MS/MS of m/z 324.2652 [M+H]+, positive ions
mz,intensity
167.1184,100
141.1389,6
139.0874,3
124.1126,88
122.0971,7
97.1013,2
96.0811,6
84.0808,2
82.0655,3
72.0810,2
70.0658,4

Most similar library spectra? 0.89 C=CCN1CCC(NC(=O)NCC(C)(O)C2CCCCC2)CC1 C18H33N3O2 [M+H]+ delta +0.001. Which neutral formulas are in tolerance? C11H33N9S (-0.1 ppm), C18H33N3O2 (+2.0 ppm), C11H30FN9O (+6.8 ppm), C13H31F2N7 (-9.2 ppm), C16H32F3N3 (+9.6 ppm); 7 CHNOPSFCl formulas within 10 ppm. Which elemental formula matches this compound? C18H33N3O2. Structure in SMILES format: O=C(NCCOC1CCCCCC1)NC1CCN(C2CC2)CC1. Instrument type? Bruker timsTOF Pro 2. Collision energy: 40 eV. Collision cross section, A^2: 182.9.
